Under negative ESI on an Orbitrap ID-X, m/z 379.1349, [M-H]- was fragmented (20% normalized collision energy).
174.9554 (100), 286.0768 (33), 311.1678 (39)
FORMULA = C19H20N6OS
FRAGMENTS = 286.0768 C13H12N5OS-
SMILES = O=C(CN1CCN(c2ccnc(-c3nccs3)n2)CC1)Nc1ccccc1
